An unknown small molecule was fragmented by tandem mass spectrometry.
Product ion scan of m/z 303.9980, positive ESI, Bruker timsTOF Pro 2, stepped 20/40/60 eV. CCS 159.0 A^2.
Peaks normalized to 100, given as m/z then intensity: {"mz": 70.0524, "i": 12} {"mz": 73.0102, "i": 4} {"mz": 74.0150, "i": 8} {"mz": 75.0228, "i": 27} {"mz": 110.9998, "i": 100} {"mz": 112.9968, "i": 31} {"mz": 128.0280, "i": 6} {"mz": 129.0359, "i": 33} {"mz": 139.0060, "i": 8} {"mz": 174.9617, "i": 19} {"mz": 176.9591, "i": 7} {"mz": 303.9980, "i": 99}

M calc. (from [M+H]+): 303.9980 - 1.0073 = 302.9907 Da
Of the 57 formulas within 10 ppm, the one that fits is C10H10ClN3O2S2 (+1.4 ppm, RDBE 7).
Here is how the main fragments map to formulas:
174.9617 C6H4ClO2S+, loss of C4H7N3S
128.0280 C4H6N3S+, loss of C6H5ClO2S
110.9998 C6H4Cl+, loss of C4H7N3O2S2
75.0228 C6H3+, loss of C4H8ClN3O2S2
74.0150 C6H2+, loss of C4H9ClN3O2S2
Structural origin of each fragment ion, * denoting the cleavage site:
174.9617 *S(=O)(=O)c1ccccc1Cl
128.0280 *Nc1nnc(CC)s1
110.9998 *c1ccccc1Cl
75.0228 *c1ccccc1*
Hence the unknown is CCc1nnc(NS(=O)(=O)c2ccccc2Cl)s1, corresponding to C10H10ClN3O2S2.
